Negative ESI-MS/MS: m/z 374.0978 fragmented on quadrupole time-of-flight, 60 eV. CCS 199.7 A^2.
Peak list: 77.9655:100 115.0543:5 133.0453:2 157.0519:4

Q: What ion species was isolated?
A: [M-H]-
Q: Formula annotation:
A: C18H18FN3O3S
Q: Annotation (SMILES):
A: NS(=O)(=O)N1CCc2ccc(NC(=O)C3CC3c3ccccc3F)cc21
